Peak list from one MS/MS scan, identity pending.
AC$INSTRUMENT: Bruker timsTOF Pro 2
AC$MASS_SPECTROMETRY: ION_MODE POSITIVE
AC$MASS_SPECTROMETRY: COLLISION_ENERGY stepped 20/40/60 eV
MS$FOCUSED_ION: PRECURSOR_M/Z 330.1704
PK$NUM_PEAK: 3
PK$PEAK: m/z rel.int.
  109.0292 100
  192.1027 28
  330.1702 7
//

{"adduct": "[M+H]+", "formula": "C19H23NO4", "groups": "amide; benzene ring; piperidine; furan", "name": "4-(2-ethoxyphenoxy)-1-(2-methylfuran-3-carbonyl)piperidine", "smiles": "c1(C(=O)N2CCC(Oc3ccccc3OCC)CC2)ccoc1C"}
